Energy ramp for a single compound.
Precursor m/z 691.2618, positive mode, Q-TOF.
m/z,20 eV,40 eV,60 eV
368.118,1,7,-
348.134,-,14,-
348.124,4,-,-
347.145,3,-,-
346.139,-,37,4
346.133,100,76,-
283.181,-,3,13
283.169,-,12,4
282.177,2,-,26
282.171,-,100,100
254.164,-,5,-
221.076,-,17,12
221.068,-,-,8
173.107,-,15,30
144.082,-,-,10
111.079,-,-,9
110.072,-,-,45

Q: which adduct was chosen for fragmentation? [2M+H]+
What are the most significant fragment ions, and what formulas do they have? 346.133 C16H20N5O2S+, 173.107 C11H13N2+, 110.072 C5H8N3+
Neutral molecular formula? C16H19N5O2S
Proposed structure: Cc1ccc(C)c(-n2ccnc2S(=O)(=O)Cc2nnc(C)n2C)c1
